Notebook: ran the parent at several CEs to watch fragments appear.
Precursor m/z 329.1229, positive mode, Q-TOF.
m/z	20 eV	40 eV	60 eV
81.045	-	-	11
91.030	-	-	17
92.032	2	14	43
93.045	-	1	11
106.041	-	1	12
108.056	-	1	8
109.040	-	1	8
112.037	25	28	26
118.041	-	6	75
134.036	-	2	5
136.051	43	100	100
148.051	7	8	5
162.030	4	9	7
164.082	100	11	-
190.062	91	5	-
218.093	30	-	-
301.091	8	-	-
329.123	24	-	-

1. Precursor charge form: [M+H]+
2. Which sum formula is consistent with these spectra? C14H15F3N4O2
3. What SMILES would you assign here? n1oc(C2CN(CC(F)(F)F)C2)nc1-c1cccnc1OCC
4. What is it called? 2-ethoxy-3-{5-[1-(2,2,2-trifluoroethyl)azetidin-3-yl]-1,2,4-oxadiazol-3-yl}pyridine
